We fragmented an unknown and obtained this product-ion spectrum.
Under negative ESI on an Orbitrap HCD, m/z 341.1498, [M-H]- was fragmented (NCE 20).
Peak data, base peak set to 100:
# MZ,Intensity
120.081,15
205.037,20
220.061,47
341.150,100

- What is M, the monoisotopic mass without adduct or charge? 342.1580
- Elemental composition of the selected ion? C19H21N2O4-
- For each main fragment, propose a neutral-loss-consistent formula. 220.061 C11H10NO4-, 205.037 C10H7NO4-, 120.081 C8H10N-
- Fragment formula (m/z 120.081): C8H10N-
- Precursor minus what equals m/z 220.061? C8H11N
- What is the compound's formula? C19H22N2O4
- How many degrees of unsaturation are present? 10
- Which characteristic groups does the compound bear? amide, methoxy, benzene ring
- Assigned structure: COc1ccc(C(=O)NCC(=O)Nc2cc(C)cc(C)c2)cc1OC
